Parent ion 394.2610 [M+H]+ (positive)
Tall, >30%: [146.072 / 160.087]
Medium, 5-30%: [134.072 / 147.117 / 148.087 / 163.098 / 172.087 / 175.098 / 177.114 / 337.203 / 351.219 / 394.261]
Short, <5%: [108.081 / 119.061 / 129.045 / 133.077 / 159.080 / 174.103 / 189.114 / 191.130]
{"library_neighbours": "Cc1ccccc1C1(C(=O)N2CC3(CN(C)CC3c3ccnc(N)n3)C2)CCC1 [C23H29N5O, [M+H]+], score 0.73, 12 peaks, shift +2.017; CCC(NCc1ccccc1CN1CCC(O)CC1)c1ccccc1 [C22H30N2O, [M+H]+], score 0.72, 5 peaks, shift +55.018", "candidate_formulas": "C23H31N5O (+2.2 ppm), C22H36ClN3O (-2.5 ppm), C19H39NO5S (-3.0 ppm), C19H37ClFN3O2 (-5.4 ppm); 26 CHNOPSFCl formulas within 10 ppm", "formula": "C23H31N5O", "fragments": "351.219 C21H27N4O+, 337.203 C20H25N4O+, 172.087 C10H10N3+, 163.098 C8H11N4+, 160.087 C9H10N3+, 148.087 C8H10N3+, 147.117 C11H15+, 146.072 C8H8N3+", "smiles": "CN1CC(c2ccnc(N)n2)C2(C1)CN(C(=O)Cc1ccc(C(C)(C)C)cc1)C2", "instrument": "Bruker timsTOF Pro 2", "collision_energy": "40 eV", "ccs": "202.4"}
